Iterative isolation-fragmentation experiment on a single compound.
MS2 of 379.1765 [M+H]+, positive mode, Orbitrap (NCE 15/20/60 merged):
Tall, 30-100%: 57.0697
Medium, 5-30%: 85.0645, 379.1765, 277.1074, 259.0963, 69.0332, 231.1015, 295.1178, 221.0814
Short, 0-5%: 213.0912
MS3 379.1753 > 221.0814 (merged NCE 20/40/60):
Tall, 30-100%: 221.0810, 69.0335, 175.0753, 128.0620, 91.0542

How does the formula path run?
C20H27O7+ -(C8H14O3)-> C12H13O4+
Formula	C20H26O7
Np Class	Terpenoids > Sesquiterpenoids > Germacrane sesquiterpenoids
Smiles	C(=O)(C=CC)C1(O)C(C)C(=O)CC2C(=C)C(=O)OC2C1OC(=O)C(C)CC
